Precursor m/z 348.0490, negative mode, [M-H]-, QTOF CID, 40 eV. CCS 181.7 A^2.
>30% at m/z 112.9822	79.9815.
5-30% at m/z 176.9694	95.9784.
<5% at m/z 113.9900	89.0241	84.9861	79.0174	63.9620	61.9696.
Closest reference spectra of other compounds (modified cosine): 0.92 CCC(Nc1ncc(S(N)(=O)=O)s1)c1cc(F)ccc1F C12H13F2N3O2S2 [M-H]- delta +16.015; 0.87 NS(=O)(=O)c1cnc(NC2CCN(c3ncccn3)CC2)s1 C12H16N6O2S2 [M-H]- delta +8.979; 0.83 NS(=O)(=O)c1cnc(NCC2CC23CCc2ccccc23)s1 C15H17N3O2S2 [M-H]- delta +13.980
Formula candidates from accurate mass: C8H21ClN5O2PS2 (0.0 ppm), C15H15N3O3S2 (+2.3 ppm), C14H17ClFNO4S (+3.4 ppm), C18H11F4NS (+4.1 ppm); 106 CHNOPSFCl formulas within 10 ppm
Formula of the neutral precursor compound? C15H15N3O3S2
Q: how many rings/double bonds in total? 10
Compound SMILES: COc1ccc2ccccc2c1CNc1ncc(S(N)(=O)=O)s1
What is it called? 2-{[(2-methoxynaphthalen-1-yl)methyl]amino}-1,3-thiazole-5-sulfonamide
